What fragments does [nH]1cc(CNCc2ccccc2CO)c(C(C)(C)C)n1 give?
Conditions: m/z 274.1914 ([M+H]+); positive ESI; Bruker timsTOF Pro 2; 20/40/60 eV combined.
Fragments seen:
strong (>30%): 137.108 122.084
medium (5-30%): 138.092 120.081 95.060 93.070 91.054 77.039 83.060
weak (<5%): 109.076
